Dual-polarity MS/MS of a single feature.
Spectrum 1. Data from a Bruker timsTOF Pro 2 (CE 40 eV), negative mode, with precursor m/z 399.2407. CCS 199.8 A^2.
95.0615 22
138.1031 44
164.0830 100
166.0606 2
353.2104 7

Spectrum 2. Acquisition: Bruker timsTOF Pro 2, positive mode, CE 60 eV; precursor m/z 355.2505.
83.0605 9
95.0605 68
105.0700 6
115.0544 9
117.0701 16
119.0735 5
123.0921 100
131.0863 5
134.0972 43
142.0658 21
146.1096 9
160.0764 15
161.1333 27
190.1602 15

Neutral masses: 354.2425 from 399.2407 as [M+HCOO]-; 354.2432 from 355.2505 as [M+H]+.
Determine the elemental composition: C21H30N4O. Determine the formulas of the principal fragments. from the [M+H]+ precursor, 161.1333 C12H17+, 142.0658 C10H8N+, 134.0972 C9H12N+, 123.0921 C7H11N2+, 95.0605 C5H7N2+. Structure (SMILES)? c1(C(C)(C)C)ccc2c(c1)CN(C(=O)NC(C)Cc1cc(C)[nH]n1)CC2.
